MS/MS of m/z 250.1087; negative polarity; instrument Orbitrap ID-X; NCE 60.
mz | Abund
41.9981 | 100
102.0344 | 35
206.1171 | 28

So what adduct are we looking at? [M-H]-. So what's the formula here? C13H17NO4. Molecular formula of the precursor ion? C13H16NO4-. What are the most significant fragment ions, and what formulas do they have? 102.0344 C7H4N-, 41.9981 CNO-. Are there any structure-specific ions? 41.9981 = cyanate. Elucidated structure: COCC(C)(C)NC(=O)c1ccc(C(=O)O)cc1.
